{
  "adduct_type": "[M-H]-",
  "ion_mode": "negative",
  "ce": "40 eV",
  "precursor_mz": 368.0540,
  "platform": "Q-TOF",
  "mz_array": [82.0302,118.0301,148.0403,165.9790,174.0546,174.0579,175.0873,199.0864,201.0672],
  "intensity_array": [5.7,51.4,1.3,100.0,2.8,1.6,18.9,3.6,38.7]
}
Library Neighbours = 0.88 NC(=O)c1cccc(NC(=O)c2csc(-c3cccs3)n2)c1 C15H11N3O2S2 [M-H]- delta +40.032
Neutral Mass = 369.0606
Candidate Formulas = C10H8F5N7O3 (+1.1 ppm), C18H15N3O2S2 (+1.9 ppm), C16H17FNO4PS (+3.5 ppm), C12H11F4N3O6 (+7.8 ppm); 148 CHNOPSFCl formulas within 10 ppm
Formula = C18H15N3O2S2
Smiles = O=C(NC1CC1)c1cccc(NC(=O)c2csc(-c3cccs3)n2)c1
